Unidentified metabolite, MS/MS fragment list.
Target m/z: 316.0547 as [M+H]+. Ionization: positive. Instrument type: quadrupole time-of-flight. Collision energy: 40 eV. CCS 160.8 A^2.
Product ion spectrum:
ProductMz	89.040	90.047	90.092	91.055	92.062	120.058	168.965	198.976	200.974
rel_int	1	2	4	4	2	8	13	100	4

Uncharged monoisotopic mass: 315.0470
Formula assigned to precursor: C13H19BrNO3+
Name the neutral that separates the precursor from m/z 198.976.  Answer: C5H11NO2
What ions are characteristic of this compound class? 91.055 = benzyl/tropylium
Neutral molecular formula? C13H18BrNO3
Rings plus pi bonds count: 5
What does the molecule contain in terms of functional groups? amide; alcohol; methoxy; benzene ring; aryl bromide
Proposed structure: CCC(CO)NC(=O)Cc1cc(OC)ccc1Br
